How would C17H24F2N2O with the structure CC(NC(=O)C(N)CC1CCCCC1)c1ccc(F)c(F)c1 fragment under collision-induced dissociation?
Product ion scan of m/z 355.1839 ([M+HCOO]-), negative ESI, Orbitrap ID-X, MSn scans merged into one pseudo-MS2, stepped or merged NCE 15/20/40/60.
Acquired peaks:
S [above 30% of base peak]: 44.9977 309.1785 [C17H23F2N2O-]. M [5-30%]: 113.0208 [C6H3F2-]. W [below 5%]: 93.0147 [C6H2F-] 169.1346 [C9H17N2O-] 195.1503 [C11H19N2O-] 294.1549 [C16H20F2N2O-].
